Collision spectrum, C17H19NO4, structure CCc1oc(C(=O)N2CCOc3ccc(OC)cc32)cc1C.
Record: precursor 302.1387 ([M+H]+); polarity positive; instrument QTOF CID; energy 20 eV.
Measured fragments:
peakList <- data.frame(m_z = c(137.0601, 164.0710, 192.0658, 302.1393),
  ab = c(78, 100, 35, 61),
  ann = c("C8H9O2+", "C9H10NO2+", "C10H10NO3+", "C17H20NO4+"))
CCS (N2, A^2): 170.6
